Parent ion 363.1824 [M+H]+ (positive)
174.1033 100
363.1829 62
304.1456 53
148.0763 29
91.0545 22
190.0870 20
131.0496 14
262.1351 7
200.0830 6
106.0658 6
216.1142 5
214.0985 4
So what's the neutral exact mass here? 362.1743. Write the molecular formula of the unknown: C21H22N4O2. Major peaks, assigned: 304.1456 C19H18N3O+, 200.0830 C11H10N3O+, 190.0870 C11H12NO2+, 174.1033 C10H12N3+, 148.0763 C9H10NO+, 131.0496 C9H7O+, 106.0658 C7H8N+, 91.0545 C7H7+. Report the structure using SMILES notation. CC(=O)NC(CC(=O)Nc1ccnn1Cc1ccccc1)c1ccccc1. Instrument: Bruker timsTOF Pro 2. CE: 20 eV. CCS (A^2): 193.7.
